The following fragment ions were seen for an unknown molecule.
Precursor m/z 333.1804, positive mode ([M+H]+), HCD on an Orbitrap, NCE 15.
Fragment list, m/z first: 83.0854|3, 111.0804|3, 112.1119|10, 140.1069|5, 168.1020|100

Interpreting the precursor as [M+H]+ gives M = 333.1804 - 1.0073, i.e. 332.1731 Da.
Formula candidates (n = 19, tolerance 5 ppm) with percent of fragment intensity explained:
C13H25ClN6O2 +1.1 ppm, 100%
C18H24N2O4 -1.5 ppm, 100%
C12H25N6O3P +1.7 ppm, 100%
C11H21FN8O3 +3.2 ppm, 100%
C11H24N8O2S -3.5 ppm, 100%
Rather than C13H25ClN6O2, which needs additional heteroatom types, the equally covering C18H24N2O4 is selected (-1.5 ppm, RDBE 8).
Interpretation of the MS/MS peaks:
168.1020 C9H14NO2+, loss of C9H11NO2
140.1069 C8H14NO+, loss of C10H11NO3
112.1119 C7H14N+, loss of C11H11NO4
83.0854 C6H11+, loss of C12H14N2O4
Bond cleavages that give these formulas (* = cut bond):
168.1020 *C(=O)CNC(=O)C1CCCCC1
140.1069 *CNC(=O)C1CCCCC1
83.0854 *C1CCCCC1
It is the C18H24N2O4 compound drawn as COC(=O)c1ccc(NC(=O)CNC(=O)C2CCCCC2)c(C)c1.
